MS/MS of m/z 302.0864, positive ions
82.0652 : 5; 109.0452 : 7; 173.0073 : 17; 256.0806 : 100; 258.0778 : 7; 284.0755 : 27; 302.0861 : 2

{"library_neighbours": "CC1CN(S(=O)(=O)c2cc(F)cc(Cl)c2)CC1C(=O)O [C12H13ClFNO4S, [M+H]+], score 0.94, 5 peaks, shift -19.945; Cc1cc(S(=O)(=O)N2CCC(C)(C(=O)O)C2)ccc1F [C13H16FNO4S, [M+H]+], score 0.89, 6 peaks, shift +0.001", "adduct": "[M+H]+", "candidate_formulas": "C13H16FNO4S (+2.4 ppm), C10H21Cl2N3OS (+2.9 ppm), C15H18Cl2FN (-3.0 ppm), C9H15F3N3O3P (-3.9 ppm), C13H13F2NO5 (+9.8 ppm); 43 CHNOPSFCl formulas within 10 ppm", "formula": "C13H16FNO4S", "fragments": "284.0755 C13H15FNO3S+; 256.0806 C12H15FNO2S+; 173.0073 C7H6FO2S+; 109.0452 C7H6F+; 82.0652 C5H8N+", "diagnostic_ions": "109.0452 = fluorobenzyl", "groups": "carboxylic acid; sulfonamide; benzene ring; pyrrolidine; aryl fluoride", "smiles": "Cc1cc(F)cc(S(=O)(=O)N2CC(C)C(C(=O)O)C2)c1", "instrument": "Bruker timsTOF Pro 2", "collision_energy": "20 eV", "ccs": "162.2"}
